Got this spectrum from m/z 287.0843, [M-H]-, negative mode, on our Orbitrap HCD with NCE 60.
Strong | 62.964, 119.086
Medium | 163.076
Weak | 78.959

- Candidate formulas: C16H17O3P (+0.2 ppm), C8H19ClFN4O2P (-0.8 ppm), C10H16F4N2OS (-1.3 ppm), C10H17ClN6S (-2.8 ppm); 23 CHNOPSFCl formulas within 5 ppm
- Empirical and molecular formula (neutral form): C16H17O3P
- Exercise: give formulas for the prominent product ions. 62.964 O2P-
- From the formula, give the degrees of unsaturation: 9
- Annotated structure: Cc1cc(C)c(C(=O)P(=O)(O)c2ccccc2)c(C)c1
